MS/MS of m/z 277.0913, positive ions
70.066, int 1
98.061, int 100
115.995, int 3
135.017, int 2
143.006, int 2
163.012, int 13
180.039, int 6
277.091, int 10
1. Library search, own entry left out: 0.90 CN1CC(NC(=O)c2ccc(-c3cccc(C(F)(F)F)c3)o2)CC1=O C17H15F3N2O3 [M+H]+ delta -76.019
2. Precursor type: [M+H]+
3. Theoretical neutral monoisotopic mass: 276.0834
4. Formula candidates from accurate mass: C12H15ClF2N2O (-0.3 ppm), C10H11F3N4O2 (+2.2 ppm), C8H17FO9 (-5.9 ppm), C12H18ClFN2S (-8.3 ppm); 30 CHNOPSFCl formulas within 10 ppm
5. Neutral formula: C10H11F3N4O2
6. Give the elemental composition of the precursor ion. C10H12F3N4O2+
7. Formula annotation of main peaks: 180.039 C5H5F3N3O+, 163.012 C5H2F3N2O+, 98.061 C5H8NO+
8. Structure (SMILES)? FC(F)(F)c1[nH]cnc1C(=O)NC1CC(=O)N(C)C1
9. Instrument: Bruker timsTOF Pro 2
10. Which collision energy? 20/40/60 eV combined
11. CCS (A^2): 156.2
